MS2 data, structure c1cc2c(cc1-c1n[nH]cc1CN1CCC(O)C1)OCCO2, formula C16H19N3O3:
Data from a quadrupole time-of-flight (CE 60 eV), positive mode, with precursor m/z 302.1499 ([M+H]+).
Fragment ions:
Intermediate (5-30%): 215.0821; 172.0400; 161.0599; 155.0610; 143.0614; 141.0456; 115.0547; 89.0393; 77.0393 | Dominant (>30%): 188.0710; 159.0561; 132.0449; 131.0606; 116.0504; 107.0131; 104.0502
